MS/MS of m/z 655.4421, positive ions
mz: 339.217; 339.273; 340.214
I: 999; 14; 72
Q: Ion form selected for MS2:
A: [2M+Na]+
Q: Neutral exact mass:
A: 316.2263
Q: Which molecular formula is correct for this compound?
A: C18H28N4O
Q: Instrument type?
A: Bruker timsTOF Pro 2
Q: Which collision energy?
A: 40 eV
Q: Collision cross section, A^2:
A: 281.7
